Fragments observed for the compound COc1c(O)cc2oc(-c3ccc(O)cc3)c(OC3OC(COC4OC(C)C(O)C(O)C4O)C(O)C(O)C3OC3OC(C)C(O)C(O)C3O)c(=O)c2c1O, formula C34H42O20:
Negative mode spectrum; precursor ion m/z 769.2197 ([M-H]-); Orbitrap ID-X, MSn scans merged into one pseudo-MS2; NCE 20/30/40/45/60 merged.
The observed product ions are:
- big peaks: 299.018 271.023 [C14H7O6-] 314.041
- mid-size peaks: 215.034 165.991 243.029 110.001 [C5H2O3-] 65.003 [C4HO-] 143.050 123.045 [C7H7O2-] 133.030 300.026 82.006 [C4H2O2-] 315.049 164.983 199.040 105.035 171.045 272.031 [C14H8O6-] 227.034
